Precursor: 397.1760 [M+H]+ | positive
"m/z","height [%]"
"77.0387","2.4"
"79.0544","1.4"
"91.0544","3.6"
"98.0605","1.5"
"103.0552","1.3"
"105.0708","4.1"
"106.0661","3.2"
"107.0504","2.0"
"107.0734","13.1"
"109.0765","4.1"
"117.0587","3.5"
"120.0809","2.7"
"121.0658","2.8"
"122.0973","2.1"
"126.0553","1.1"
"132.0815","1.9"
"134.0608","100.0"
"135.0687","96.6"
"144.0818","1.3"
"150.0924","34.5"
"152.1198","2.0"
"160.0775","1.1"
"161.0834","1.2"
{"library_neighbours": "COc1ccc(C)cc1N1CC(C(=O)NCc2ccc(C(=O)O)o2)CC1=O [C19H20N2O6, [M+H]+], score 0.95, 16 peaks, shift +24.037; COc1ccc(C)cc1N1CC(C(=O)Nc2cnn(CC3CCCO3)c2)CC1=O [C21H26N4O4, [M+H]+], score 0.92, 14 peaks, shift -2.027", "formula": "C22H24N2O5", "smiles": "COc1ccc(C)cc1N1CC(C(=O)N2CCOc3cc(O)ccc3C2)CC1=O", "instrument": "Bruker timsTOF Pro 2", "collision_energy": "60 eV", "ccs": "190.9"}
